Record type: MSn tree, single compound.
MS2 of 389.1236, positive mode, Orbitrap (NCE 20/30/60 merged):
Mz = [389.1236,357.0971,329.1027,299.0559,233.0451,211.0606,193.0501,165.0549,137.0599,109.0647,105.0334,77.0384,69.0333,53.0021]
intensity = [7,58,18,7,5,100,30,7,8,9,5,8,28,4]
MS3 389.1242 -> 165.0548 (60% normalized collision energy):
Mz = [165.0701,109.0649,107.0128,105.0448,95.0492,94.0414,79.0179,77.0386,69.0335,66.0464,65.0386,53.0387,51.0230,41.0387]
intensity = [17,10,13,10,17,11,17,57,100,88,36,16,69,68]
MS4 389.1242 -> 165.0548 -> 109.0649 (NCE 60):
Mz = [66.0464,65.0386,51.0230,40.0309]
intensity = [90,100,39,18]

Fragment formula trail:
C20H21O8+ -(C11H12O5)-> C9H9O3+ -(C2O2)-> C7H9O+
How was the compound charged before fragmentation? [M+H]+. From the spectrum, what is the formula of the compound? C20H20O8. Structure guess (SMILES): CC=Cc1occ(C(=O)c2c(OC)cc(OC)cc2C(=O)OC)c(=O)c1OC. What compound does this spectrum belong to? 3-O-methylfunicone.
